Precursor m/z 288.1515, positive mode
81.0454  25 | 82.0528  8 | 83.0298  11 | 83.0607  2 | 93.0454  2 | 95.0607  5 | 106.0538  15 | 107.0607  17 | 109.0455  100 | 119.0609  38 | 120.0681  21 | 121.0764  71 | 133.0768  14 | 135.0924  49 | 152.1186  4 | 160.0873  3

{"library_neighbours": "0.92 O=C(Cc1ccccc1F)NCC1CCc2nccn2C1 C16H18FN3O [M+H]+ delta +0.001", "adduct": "[M+H]+", "candidate_formulas": "C16H18FN3O (+2.9 ppm), C15H23ClFNO (-3.5 ppm), C11H24F2NO3P (-6.8 ppm), C12H24ClF2NO2 (-7.5 ppm); 16 CHNOPSFCl formulas within 10 ppm", "formula": "C16H18FN3O", "groups": "amide, benzene ring, imidazole, aryl fluoride", "smiles": "O=C(Cc1ccccc1F)NCC1CCn2ccnc2C1", "instrument": "Bruker timsTOF Pro 2", "collision_energy": "60 eV", "ccs": "161.0"}
